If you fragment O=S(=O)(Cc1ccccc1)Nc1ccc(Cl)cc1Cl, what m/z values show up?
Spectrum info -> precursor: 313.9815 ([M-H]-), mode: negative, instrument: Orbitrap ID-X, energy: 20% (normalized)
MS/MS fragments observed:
- 153.001   3
- 158.964   17
- 159.972   4
- 222.926   27
- 313.981   100
